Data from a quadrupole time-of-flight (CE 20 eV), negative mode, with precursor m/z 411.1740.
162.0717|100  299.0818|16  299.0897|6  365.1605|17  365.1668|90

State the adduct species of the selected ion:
[M+HCOO]-
Formulas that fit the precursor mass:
C19H24F2N2O3 (+0.8 ppm), C15H23FN8S (+2.1 ppm), C23H27O2P (+2.5 ppm), C27H23F (-7.1 ppm); 59 CHNOPSFCl formulas within 10 ppm
Which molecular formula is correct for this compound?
C19H24F2N2O3
Annotated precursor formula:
C20H25F2N2O5-
Top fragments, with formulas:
365.1668 C19H23F2N2O3-, 162.0717 C10H9FN-
Best-matching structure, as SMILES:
CC1OCCC12CN(C(=O)NCC1(c3ccc(F)cc3F)CC1)CCO2
